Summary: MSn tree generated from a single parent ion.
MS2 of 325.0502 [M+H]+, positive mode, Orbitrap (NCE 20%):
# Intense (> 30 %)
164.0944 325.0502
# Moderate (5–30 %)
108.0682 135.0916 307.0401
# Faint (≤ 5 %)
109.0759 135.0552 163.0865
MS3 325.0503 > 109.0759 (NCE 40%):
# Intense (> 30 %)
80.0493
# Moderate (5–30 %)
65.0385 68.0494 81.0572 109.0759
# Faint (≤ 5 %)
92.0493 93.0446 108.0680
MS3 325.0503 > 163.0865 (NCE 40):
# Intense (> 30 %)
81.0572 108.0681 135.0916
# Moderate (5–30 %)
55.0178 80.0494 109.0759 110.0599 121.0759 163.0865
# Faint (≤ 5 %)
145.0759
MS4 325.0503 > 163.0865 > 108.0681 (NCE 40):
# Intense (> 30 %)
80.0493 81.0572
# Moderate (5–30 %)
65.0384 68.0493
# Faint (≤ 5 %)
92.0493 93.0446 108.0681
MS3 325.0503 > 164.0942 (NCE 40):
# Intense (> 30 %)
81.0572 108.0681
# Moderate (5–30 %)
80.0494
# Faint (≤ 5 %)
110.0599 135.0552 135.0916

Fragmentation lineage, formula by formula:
C15H15Cl2N2O2+ -(C9H6Cl2O2)-> C6H9N2+
C15H15Cl2N2O2+ -(C6H4Cl2O)-> C9H11N2O+ -(C3H3O)-> C6H8N2+
C15H15Cl2N2O2+ -(C6H3Cl2O)-> C9H12N2O+
1. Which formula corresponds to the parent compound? C15H14Cl2N2O2
2. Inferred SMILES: CC(Oc1ccc(Cl)cc1Cl)C(=O)Nc1cc(C)ccn1
